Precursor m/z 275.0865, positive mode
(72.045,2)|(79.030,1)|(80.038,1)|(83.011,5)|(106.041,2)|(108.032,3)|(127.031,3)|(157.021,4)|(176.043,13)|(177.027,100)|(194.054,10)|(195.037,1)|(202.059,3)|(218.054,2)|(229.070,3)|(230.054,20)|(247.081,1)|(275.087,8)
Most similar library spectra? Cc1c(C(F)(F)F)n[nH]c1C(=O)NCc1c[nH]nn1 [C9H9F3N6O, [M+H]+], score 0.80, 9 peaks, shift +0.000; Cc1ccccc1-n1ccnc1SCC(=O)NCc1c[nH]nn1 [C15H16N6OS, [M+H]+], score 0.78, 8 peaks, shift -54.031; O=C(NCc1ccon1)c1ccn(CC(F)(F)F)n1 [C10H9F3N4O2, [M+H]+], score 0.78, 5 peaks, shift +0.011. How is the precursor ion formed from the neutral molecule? [M+H]+. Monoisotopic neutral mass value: 274.0790. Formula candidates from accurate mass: C11H12F6O (0.0 ppm), C9H9F3N6O (+0.8 ppm), C9H17F2O5P (+3.9 ppm), C11H18N2O2S2 (-6.4 ppm), C12H16FO4P (+8.0 ppm); 42 CHNOPSFCl formulas within 10 ppm. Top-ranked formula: C9H9F3N6O. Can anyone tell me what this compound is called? N-[(1H-1,2,3-triazol-4-yl)methyl]-1-(2,2,2-trifluoroethyl)-1H-pyrazole-3-carboxamide. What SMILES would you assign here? O=C(NCc1c[nH]nn1)c1ccn(CC(F)(F)F)n1. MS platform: Bruker timsTOF Pro 2. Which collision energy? 20/40/60 eV combined. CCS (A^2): 160.5.
